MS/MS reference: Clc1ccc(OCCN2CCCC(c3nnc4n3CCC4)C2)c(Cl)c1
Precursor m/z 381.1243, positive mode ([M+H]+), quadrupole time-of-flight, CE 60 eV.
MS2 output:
82.066 10 C5H8N+
110.072 61 C5H8N3+
123.080 19
125.016 10 C7H6Cl+
136.088 100
148.088 13 C8H10N3+
150.103 15 C8H12N3+
162.103 12 C9H12N3+
164.119 54
176.119 24 C10H14N3+
188.988 13 C8H7Cl2O+
232.030 25 C10H12Cl2NO+
Ion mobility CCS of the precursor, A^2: 187.6
